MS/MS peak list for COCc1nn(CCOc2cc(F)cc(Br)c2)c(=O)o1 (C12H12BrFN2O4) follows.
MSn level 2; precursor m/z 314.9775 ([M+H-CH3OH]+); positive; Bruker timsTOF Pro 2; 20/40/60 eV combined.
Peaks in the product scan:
314.9789 (93) = C11H9BrFN2O3+
258.9890 (38) = C9H9BrFN2O+
230.9697 (24)
229.9613 (40)
227.9457 (33)
202.9511 (100) = C7H5BrFO+
172.9402 (34) = C6H3BrF+
160.9411 (10) = C5H3BrF+
152.0509 (38)
151.0439 (24)
125.0361 (10)
124.0565 (8)
124.0323 (8) = C7H5FO+
122.0405 (8)
109.0456 (11) = C7H6F+
96.0378 (42) = C6H5F+
94.0222 (14) = C6H3F+
85.0407 (13) = C3H5N2O+
Collision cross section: 171.0
